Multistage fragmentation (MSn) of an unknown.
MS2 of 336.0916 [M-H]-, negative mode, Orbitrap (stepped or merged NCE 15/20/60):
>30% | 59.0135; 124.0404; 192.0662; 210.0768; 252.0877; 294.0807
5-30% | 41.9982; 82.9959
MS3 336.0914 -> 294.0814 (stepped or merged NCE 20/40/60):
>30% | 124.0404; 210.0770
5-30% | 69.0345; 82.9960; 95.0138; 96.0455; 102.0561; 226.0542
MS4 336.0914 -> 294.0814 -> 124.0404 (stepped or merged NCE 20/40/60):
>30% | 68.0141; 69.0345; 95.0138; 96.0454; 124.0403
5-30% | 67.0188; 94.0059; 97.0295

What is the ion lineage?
C16H18NO5S- -(C2H2O)-> C14H16NO4S- -(C8H10O2S)-> C6H6NO2-
Which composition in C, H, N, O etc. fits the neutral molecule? C16H19NO5S. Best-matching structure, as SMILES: CC(=O)OC(C)(C)C(=O)NCC(O)(c1ccco1)c1cccs1.
